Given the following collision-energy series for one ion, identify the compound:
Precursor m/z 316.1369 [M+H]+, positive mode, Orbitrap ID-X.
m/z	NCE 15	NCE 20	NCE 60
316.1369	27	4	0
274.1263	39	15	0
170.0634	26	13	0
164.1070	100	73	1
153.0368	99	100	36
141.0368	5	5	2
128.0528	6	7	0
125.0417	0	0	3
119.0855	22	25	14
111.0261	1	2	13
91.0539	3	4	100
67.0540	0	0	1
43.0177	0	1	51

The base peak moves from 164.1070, C10H14NO+, at the lowest energy to 91.0539, C7H7+, at the highest.
Question: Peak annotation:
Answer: 274.1263 C16H20NOS+, 170.0634 C8H12NOS+, 164.1070 C10H14NO+, 153.0368 C8H9OS+, 119.0855 C9H11+, 111.0261 C6H7S+, 91.0539 C7H7+, 43.0177 C2H3O+
Question: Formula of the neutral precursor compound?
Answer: C18H21NO2S
Question: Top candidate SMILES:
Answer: CCC(C(=O)NCCc1ccc(C(C)=O)s1)c1ccccc1
Question: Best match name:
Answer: N-(2-(5-acetylthiophen-2-yl)ethyl)-2-phenylbutanamide
